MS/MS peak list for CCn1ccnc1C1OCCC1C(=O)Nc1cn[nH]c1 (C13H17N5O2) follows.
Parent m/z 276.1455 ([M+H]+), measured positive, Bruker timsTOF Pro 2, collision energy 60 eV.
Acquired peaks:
81.046:0.21 = C4H5N2+
82.053:0.28 = C4H6N2+
97.029:0.11 = C5H5O2+
106.053:0.31 = C6H6N2+
107.061:0.24 = C6H7N2+
108.068:0.12 = C6H8N2+
109.077:0.15 = C6H9N2+
119.061:0.35 = C7H7N2+
121.077:1.00 = C7H9N2+
133.076:0.12 = C8H9N2+
135.092:0.24 = C8H11N2+
137.108:0.13 = C8H13N2+
Ion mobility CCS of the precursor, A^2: 165.5
